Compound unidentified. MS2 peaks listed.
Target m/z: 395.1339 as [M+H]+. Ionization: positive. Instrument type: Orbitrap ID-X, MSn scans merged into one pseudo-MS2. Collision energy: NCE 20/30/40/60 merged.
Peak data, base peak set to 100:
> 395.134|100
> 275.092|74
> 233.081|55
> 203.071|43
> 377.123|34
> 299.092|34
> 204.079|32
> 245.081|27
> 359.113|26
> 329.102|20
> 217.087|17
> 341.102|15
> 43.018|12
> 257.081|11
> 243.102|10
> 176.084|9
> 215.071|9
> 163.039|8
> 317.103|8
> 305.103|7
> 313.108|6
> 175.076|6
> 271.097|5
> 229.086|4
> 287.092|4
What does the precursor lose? H2O (water) to 377.123; C6H10O5 (an anhydrohexose) to 233.081
Which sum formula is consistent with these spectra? C19H22O9
Which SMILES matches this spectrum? Oc1cc(C)c2c(=O)cc(CC(C)=O)oc2c1C1OC(CO)C(O)C(O)C1O
Assigned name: Aloeresin B
